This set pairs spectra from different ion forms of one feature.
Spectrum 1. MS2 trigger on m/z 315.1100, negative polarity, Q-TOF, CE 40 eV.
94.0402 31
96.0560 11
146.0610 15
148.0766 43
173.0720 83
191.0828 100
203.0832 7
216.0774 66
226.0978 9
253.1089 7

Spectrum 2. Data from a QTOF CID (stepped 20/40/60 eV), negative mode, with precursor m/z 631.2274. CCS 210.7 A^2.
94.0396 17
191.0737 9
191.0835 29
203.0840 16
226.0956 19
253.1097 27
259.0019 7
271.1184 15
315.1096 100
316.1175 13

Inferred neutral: 316.1173 from 315.1100 as [M-H]-; 316.1173 from 631.2274 as [2M-H]-
- Top-ranked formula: C15H16N4O4
- Major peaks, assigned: from the [M-H]- precursor, 191.0828 C10H11N2O2-, 173.0720 C10H9N2O-, 148.0766 C9H10NO-, 146.0610 C9H8NO-, 94.0402 C4H4N3-
- Write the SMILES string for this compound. O=C(O)Cn1ccc(NC(=O)c2cc3c([nH]c2=O)CCCC3)n1
